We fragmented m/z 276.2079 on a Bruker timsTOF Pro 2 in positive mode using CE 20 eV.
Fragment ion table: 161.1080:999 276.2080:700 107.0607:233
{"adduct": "[M+H]+", "formula": "C16H25N3O", "fragments": "161.1080 C10H13N2+, 107.0607 C6H7N2+", "smiles": "OC1CCCCC1NC1CCN(c2ccccn2)CC1"}
